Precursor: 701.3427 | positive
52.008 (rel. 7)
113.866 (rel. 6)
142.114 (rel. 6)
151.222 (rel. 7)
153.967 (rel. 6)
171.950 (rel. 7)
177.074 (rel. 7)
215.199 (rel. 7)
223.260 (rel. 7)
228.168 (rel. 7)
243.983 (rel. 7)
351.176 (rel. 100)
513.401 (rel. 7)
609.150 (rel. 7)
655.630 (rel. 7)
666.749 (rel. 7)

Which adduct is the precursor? [2M+H]+
What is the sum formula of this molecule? C18H26N2O3S
SMILES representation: Cc1ccc(C2CC(C)N(C(=O)N(C)C3CCS(=O)(=O)C3)C2)cc1
Instrument: Bruker timsTOF Pro 2
Collision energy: stepped 20/40/60 eV
CCS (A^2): 279.8
